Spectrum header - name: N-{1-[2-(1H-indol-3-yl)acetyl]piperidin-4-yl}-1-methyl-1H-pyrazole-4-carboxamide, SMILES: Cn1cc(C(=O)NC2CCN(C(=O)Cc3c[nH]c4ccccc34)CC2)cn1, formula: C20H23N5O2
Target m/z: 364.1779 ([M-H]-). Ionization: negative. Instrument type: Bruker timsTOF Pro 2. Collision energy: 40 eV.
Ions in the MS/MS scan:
207.125;100  282.125;89(C16H16N3O2-)  81.046;75(C4H5N2-)  128.052;40(C9H6N-)  156.046;29(C10H6NO-)  364.182;3(C20H22N5O2-)
CCS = 183.6
